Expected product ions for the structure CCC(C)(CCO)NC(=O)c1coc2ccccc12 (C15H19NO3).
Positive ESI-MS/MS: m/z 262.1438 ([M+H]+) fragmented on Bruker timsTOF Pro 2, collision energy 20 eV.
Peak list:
mz:162.0557 int:100 <C9H8NO2+>
mz:83.0859 int:9 <C6H11+>
mz:145.0299 int:8 <C9H5O2+>
mz:119.0500 int:6 <C8H7O+>
